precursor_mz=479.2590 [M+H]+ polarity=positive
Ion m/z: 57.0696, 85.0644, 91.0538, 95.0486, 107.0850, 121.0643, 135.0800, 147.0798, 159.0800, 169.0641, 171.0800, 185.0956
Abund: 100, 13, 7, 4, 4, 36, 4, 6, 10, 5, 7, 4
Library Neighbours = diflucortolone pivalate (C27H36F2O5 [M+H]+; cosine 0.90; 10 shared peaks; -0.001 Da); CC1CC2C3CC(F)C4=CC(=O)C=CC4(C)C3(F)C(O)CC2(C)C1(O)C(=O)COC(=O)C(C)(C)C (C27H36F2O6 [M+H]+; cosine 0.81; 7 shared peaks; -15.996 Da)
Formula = C27H36F2O5
Precursor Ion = C27H37F2O5+
Fragments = 121.0643 C8H9O+; 85.0644 C5H9O+; 57.0696 C4H9+
Diagnostic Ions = 57.0696 = butyl cation
Rdbe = 9
Class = Lipids and lipid-like molecules > Steroids and steroid derivatives > Pregnane steroids
Smiles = C12(C)C=CC(=O)C=C1C(F)CC1C3CC(C)C(C(=O)COC(=O)CCCC)C3(C)CC(O)C12F
Name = diflucortolone valerate
Instrument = Orbitrap ID-X
Collision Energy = NCE 60%
